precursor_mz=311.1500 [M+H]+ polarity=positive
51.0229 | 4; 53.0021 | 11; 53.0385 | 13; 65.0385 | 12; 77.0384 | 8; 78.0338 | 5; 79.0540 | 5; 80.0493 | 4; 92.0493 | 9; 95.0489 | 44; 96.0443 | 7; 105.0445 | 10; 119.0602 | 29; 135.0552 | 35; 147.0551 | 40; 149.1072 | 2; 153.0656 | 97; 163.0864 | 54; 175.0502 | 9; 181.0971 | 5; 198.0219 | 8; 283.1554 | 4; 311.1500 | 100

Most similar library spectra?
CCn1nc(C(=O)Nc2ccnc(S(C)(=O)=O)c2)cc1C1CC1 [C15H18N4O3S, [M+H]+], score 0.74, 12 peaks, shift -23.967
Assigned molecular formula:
C17H18N4O2
The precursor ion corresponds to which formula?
C17H19N4O2+
Assigned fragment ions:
163.0864 C9H11N2O+; 147.0551 C8H7N2O+; 135.0552 C7H7N2O+; 119.0602 C7H7N2+; 105.0445 C6H5N2+
Report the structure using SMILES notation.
CCn1nc(C2CC2)cc1C(=O)N1CC(=O)Nc2ccccc21
Instrument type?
Orbitrap ID-X, MSn scans merged into one pseudo-MS2
Energy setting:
stepped or merged NCE 20/30/40/45/60
